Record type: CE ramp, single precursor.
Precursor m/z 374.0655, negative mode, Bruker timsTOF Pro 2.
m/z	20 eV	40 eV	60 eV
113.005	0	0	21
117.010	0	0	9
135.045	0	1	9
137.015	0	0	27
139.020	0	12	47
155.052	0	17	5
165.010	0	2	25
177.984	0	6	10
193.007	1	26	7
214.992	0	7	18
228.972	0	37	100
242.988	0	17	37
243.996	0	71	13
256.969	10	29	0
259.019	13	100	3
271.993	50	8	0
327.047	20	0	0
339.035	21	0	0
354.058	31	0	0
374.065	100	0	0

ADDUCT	[M-H]-
FRAGMENTS	354.058 C14H16N3O4S2-, 339.035 C13H13N3O4S2-, 327.047 C13H15N2O4S2-, 155.052 C8H8FO2-, 139.020 C7H4FO2-
FORMULA	C14H18FN3O4S2
SMILES	COc1cc(F)c(S(=O)(=O)Nc2nnc(CC(C)C)s2)cc1OC
